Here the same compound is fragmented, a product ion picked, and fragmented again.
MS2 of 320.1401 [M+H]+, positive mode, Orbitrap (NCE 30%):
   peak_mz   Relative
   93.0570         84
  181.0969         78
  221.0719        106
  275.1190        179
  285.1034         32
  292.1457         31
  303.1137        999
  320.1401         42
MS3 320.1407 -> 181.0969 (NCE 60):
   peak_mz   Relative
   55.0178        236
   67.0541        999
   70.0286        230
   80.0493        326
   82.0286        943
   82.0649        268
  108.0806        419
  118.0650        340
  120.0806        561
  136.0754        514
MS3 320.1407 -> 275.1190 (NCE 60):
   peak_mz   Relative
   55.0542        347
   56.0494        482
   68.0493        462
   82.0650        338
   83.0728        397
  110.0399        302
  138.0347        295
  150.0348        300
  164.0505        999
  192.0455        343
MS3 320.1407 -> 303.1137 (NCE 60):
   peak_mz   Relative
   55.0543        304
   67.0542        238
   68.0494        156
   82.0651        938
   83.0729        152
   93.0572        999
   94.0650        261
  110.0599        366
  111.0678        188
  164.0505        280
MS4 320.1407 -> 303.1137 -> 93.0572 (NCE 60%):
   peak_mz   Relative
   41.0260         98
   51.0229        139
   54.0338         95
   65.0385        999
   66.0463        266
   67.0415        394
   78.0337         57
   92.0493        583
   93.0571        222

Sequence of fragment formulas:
C16H19FN3O3+ -(C7H6FNO)-> C9H13N2O2+
C16H19FN3O3+ -(CH3NO)-> C15H16FN2O2+
C16H19FN3O3+ -(H3N)-> C16H16FN2O3+ -(C10H9FNO3)-> C6H7N+
{"formula": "C16H18FN3O3", "smiles": "O=C1CC(N2CCC(C(N)=O)CC2)C(=O)N1c1cccc(F)c1", "name": "1-[1-(3-fluorophenyl)-2,5-dioxopyrrolidin-3-yl]piperidine-4-carboxamide"}
